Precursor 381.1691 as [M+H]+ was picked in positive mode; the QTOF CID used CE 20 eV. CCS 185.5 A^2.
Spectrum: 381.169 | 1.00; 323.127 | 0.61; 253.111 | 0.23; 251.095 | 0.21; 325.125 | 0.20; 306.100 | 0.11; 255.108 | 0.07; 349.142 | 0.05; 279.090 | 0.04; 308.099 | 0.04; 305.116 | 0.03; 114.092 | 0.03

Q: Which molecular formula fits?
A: C18H25ClN4O3
Q: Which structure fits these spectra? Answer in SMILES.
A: COC(C)c1noc(CNc2cc(Cl)ccc2N2CCC(CO)CC2)n1
